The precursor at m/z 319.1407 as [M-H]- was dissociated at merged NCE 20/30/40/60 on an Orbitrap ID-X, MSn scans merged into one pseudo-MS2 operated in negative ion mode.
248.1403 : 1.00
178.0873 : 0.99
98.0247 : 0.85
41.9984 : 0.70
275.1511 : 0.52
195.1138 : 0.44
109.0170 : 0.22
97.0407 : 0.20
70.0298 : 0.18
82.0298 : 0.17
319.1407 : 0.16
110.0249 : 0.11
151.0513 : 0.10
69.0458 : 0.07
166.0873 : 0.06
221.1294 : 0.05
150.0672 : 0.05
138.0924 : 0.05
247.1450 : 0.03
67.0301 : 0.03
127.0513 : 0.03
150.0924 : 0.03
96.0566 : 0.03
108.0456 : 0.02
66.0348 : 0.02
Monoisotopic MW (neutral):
320.1485
Formula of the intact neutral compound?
C15H20N4O4
2D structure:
O=C(O)Cn1cc(NC(=O)C2CC(=O)N(C3CCCC3)C2)cn1
